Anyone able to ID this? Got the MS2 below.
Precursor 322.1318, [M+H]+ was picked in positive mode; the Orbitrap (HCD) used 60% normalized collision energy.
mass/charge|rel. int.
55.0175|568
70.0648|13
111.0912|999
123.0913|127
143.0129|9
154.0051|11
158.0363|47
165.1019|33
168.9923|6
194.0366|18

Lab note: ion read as [M+H]+, so M = 322.1318 - 1.0073 = 321.1245 Da.
Accurate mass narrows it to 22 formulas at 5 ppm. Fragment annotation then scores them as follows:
C16H20ClN3O2 +0.4 ppm, 100%
C15H20N3O3P +0.9 ppm, 100%
C11H17F2N5O4 -1.0 ppm, 98%
C14H16FN5O3 +2.5 ppm, 100%
C14H19N5O2S -4.4 ppm, 99%
Fragment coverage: C16H20ClN3O2 equals C15H20N3O3P. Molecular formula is C16H20ClN3O2 (+0.4 ppm, RDBE 8).
So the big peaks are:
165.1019 C9H13N2O+, loss of C7H8ClNO
158.0363 C7H9ClNO+, loss of C9H12N2O
123.0913 C7H11N2+, loss of C9H10ClNO2
111.0912 C6H11N2+, loss of C10H10ClNO2
55.0175 C3H3O+, loss of C13H18ClN3O
Pretty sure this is N-(5-chloro-2-methoxyphenyl)-3-(3,4,5-trimethyl-1H-pyrazol-1-yl)propanamide, C16H20ClN3O2, SMILES COc1ccc(Cl)cc1NC(=O)CCn1nc(C)c(C)c1C.
